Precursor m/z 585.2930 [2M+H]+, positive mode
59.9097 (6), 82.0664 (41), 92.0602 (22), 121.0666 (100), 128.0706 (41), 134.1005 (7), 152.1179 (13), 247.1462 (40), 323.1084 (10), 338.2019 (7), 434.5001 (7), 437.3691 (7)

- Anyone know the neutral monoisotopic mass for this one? 292.1423
- Molecular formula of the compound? C15H20N2O4
- Peak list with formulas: 128.0706 C6H10NO2+, 121.0666 C8H9O+, 82.0664 C5H8N+
- Double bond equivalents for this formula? 7
- Identify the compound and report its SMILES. COc1ccccc1CNC(=O)CN1CCCC1C(=O)O
- Instrument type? Bruker timsTOF Pro 2
- Collision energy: 60 eV
- CCS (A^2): 280.6
